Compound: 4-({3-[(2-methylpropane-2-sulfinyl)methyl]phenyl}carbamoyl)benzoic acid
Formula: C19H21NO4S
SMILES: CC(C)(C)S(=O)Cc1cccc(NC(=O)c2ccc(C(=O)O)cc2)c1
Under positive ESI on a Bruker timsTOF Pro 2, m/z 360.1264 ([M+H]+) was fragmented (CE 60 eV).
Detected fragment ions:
77.0382; 0.12 C6H5+
84.0820; 0.07
104.0482; 0.16 C7H6N+
121.0300; 0.34 C7H5O2+
126.0917; 0.10
132.0428; 0.13 C8H6NO+
132.0478; 0.43
149.0248; 1.00 C8H5O3+
154.0630; 0.07
163.0403; 0.15
165.0722; 0.24 C10H13S+
180.0821; 0.17 C13H10N+
180.0847; 0.09 C10H14NS+
181.0665; 0.09
191.0777; 0.08 C11H13NS+
208.0761; 0.11 C14H10NO+
209.0729; 0.09
209.0814; 0.09
254.0766; 0.08
CCS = 187.2
